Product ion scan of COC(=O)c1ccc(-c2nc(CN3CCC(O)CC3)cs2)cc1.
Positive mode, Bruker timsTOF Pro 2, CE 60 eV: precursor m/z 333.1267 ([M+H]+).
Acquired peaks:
<mzs>70.9960 82.0655 103.0424 114.0918 134.0609 135.0438 162.0558 232.0429</mzs>
<intensities>0.280 0.021 0.022 0.059 0.062 0.020 1.000 0.038</intensities>
<ann>"" "C5H8N+" "" "C6H12NO+" "" "C8H7O2+" "" "C12H10NO2S+"</ann>
CCS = 184.8
